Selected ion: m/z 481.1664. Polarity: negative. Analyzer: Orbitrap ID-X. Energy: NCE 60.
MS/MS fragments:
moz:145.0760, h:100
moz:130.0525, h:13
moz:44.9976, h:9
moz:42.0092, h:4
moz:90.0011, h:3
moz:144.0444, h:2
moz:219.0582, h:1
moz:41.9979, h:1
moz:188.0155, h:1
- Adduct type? [M+HCOO]-
- Candidate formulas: C22H24N6O2S (+0.1 ppm), C12H33N6O5PS2 (-2.2 ppm), C11H26F2N8O6S (+4.1 ppm), C30H25FS (+4.8 ppm); 104 CHNOPSFCl formulas within 5 ppm
- MolecularFormula: C22H24N6O2S
- Classification: Tetrazoles
- 2D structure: CCc1ccccc1-n1nnnc1SCC(=O)NCCc1c[nH]c2cc(OC)ccc12
